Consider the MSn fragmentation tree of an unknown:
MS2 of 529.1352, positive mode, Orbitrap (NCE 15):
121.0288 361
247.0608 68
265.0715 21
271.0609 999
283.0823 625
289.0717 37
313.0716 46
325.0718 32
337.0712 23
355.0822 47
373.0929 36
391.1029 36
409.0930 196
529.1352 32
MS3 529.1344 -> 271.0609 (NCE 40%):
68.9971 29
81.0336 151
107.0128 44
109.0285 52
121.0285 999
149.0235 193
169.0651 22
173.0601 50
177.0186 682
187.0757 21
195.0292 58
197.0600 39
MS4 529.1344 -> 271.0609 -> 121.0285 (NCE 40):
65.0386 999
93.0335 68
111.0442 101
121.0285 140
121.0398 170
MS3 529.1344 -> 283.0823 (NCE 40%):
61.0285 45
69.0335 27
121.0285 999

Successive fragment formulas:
C26H25O12+ -(C11H14O7)-> C15H11O5+ -(C8H6O3)-> C7H5O2+
C26H25O12+ -(C13H10O5)-> C13H15O7+
{"adduct": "[M+H]+", "formula": "C26H24O12", "class": "Organic oxygen compounds > Organooxygen compounds > Carbohydrates and carbohydrate conjugates", "smiles": "O=C(OC1C(c2c(O)cc(O)c(C(=O)c3ccc(O)cc3)c2O)OC(CO)C(O)C1O)c1ccc(O)cc1"}
